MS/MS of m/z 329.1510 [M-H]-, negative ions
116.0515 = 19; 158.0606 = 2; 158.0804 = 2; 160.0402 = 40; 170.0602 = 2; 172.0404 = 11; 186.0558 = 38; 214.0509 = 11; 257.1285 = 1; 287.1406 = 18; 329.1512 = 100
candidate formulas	C18H28ClFS (-0.5 ppm), C18H22N2O4 (+1.0 ppm), C15H26ClF3O2 (+2.8 ppm), C12H23N6O3P (+4.1 ppm), C21H24ClF (+9.8 ppm); 48 CHNOPSFCl formulas within 10 ppm
formula	C18H22N2O4
fragments	186.0558 C11H8NO2-, 160.0402 C9H6NO2-, 116.0515 C8H6N-
smiles	c12ccccc1[nH]c(C(=O)OC(C)C(=O)N1CC(C)OC(C)C1)c2
name	1-(2,6-dimethylmorpholin-4-yl)-1-oxopropan-2-yl 1H-indole-2-carboxylate
instrument	Bruker timsTOF Pro 2
collision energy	20 eV
ccs	179.1
